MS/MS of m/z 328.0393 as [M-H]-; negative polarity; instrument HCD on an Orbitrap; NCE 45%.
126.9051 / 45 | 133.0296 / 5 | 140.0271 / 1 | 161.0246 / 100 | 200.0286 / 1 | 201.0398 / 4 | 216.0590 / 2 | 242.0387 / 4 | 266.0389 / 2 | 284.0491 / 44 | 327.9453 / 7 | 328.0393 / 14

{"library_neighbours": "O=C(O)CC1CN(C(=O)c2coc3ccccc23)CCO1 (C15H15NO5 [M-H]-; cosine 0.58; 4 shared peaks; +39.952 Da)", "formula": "C17H12ClNO4", "fragments": "284.0491 C16H11ClNO2-; 161.0246 C9H5O3-; 133.0296 C8H5O2-"}
